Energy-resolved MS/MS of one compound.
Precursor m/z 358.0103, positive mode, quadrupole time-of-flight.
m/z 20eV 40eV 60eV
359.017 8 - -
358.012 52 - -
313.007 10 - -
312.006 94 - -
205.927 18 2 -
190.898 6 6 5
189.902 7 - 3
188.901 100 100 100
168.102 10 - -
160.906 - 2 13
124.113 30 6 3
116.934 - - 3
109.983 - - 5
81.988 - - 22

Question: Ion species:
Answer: [M+H]+
Question: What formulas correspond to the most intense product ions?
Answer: 312.006 C13H15BrNOS+, 205.927 C5H5BrNOS+, 188.901 C5H2BrOS+, 168.102 C9H14NO2+, 160.906 C4H2BrS+, 124.113 C8H14N+, 81.988 C4H2S+
Question: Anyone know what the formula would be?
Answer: C14H16BrNO3S
Question: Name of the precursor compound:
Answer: 1-(3-bromothiophene-2-carbonyl)-octahydro-1H-indole-2-carboxylic acid
Question: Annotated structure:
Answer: O=C(O)C1CC2CCCCC2N1C(=O)c1sccc1Br
